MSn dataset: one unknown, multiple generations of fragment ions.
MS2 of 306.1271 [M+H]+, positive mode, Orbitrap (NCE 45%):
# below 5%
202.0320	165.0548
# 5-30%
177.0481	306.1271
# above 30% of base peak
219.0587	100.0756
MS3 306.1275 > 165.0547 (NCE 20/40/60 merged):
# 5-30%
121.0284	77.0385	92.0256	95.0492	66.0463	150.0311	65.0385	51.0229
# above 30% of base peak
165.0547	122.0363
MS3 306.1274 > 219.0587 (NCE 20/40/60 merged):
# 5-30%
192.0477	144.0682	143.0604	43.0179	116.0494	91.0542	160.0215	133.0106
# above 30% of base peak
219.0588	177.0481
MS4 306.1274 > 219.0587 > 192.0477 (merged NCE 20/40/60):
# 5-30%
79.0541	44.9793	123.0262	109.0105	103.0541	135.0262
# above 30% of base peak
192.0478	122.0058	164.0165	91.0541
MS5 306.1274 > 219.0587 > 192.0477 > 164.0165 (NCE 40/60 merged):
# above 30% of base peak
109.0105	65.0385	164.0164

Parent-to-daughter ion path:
C15H20N3O2S+ -(C4H9NO)-> C11H11N2OS+ -(CHN)-> C10H10NOS+ -(C2H4)-> C8H6NOS+
Formula: C15H19N3O2S
Identify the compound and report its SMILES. O=c1[nH]c(CN2CCOCC2)nc2sc3c(c12)CCCC3
